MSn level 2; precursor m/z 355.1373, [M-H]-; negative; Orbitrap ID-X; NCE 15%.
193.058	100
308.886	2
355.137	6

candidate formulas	C19H18F2N4O (-0.8 ppm), C14H27ClFN2O3P (+3.9 ppm), C14H21FN6O2S (+4.2 ppm); 37 CHNOPSFCl formulas within 5 ppm
formula	C19H18F2N4O
class	Organoheterocyclic compounds > Quinolines and derivatives > Haloquinolines
smiles	Cc1cc(NC(=O)Nc2ccc(N(C)C)cc2)c2cc(F)cc(F)c2n1
